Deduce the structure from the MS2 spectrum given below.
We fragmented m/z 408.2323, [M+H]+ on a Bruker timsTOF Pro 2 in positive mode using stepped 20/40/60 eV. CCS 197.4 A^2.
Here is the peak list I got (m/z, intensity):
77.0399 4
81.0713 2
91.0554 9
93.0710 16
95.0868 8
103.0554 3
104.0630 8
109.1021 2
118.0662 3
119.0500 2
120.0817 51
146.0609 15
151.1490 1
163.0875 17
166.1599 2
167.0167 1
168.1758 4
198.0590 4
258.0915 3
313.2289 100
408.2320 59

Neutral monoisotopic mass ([M+H]+): 408.2323 - 1.0073 = 407.2250 Da
Taking C21H33N3O3S from the 59 candidates at 10 ppm (+1.9 ppm error, RDBE 7).
Top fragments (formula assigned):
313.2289 C20H29N2O+, loss of CH5NO2S
163.0875 C9H11N2O+, loss of C12H23NO2S
146.0609 C9H8NO+, loss of C12H26N2O2S
120.0817 C8H10N+, loss of C13H24N2O3S
93.0710 C7H9+, loss of C14H25N3O3S
Give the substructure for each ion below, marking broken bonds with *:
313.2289 *Cc1ccc(CNC(=O)NC2CCC3(CCCCC3)CC2)cc1
163.0875 *Cc1ccc(CNC(=O)N*)cc1
146.0609 *Cc1ccc(CNC(*)=O)cc1
120.0817 *Cc1ccc(CN*)cc1
Verdict: CNS(=O)(=O)Cc1ccc(CNC(=O)NC2CCC3(CCCCC3)CC2)cc1 (formula C21H33N3O3S).
